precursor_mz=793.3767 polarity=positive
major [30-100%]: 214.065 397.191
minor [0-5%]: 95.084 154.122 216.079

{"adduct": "[2M+H]+", "formula": "C18H28N4O4S", "smiles": "Cn1ncc2c1CCN(S(C)(=O)=O)C2C(=O)N1CCOCC2(CCCC2)C1", "instrument": "Bruker timsTOF Pro 2", "collision_energy": "20/40/60 eV combined", "ccs": "271.2"}
